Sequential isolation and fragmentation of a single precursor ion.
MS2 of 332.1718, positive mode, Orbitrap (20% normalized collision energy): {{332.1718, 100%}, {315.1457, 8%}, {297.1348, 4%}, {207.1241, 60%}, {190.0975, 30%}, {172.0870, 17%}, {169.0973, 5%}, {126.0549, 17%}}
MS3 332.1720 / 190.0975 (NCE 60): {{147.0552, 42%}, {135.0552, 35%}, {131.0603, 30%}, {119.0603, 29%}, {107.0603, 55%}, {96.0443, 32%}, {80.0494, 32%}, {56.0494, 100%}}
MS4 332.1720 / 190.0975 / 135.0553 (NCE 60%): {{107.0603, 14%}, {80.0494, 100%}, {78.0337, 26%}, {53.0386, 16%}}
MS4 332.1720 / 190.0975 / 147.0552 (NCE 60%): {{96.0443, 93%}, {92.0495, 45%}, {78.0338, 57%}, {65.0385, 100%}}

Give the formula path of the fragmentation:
C16H22N5O3+, minus C6H10N2O2 gives C10H12N3O+, minus C3H5N gives C7H7N2O+
C16H22N5O3+, minus C6H10N2O2 gives C10H12N3O+, minus C2H5N gives C8H7N2O+
Adduct: [M+H]+
Formula: C16H21N5O3
Smiles: NC(=O)c1cccnc1N1CCN(C(=O)C2CCNC(=O)C2)CC1
